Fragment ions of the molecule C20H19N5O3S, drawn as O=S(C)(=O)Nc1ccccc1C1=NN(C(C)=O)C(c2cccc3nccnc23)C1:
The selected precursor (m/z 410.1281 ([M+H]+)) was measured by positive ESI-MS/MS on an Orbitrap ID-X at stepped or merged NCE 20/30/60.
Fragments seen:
TALL, 30-100%	127.012, 160.087, 288.124, 289.132, 331.143
MEDIUM, 5-30%	133.076, 202.098, 241.108, 271.098, 273.113, 368.117, 410.130
